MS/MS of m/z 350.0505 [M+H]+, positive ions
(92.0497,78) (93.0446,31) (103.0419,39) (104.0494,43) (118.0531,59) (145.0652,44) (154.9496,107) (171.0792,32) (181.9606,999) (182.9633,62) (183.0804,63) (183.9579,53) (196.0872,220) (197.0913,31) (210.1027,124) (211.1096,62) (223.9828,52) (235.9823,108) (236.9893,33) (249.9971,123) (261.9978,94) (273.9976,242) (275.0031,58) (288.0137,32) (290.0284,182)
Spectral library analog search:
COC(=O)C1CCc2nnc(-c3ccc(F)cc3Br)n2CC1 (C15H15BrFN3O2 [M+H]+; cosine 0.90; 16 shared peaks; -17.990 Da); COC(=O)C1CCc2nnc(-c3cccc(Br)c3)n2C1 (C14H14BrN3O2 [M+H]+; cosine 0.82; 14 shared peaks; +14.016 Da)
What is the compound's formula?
C15H16BrN3O2
Structure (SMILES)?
COC(=O)C1CCc2nnc(-c3cccc(Br)c3)n2CC1
MS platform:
Bruker timsTOF Pro 2
CE:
60 eV
CCS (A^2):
173.5
